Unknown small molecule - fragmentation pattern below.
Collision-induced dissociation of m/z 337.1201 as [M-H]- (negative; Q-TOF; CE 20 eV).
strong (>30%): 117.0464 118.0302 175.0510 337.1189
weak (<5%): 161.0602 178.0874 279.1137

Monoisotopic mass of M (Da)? 338.1267
Formula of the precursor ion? C19H17N2O4-
What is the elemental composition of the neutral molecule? C19H18N2O4
Anyone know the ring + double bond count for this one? 12
Detected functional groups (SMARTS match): carboxylic acid; amide; nitrile; benzene ring
Output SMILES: C(C(=O)O)C(NC(=O)COc1ccc(C#N)cc1)c1ccc(C)cc1
